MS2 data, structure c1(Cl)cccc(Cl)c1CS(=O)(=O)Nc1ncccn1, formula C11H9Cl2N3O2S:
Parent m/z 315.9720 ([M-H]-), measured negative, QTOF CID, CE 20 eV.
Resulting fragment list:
DOMINANT (over 30%): [93.0323 / 156.9956 / 315.9726]
INTERMEDIATE (5 to 30%): [92.0246]
MINOR (up to 5%): [94.0404 / 232.0268]
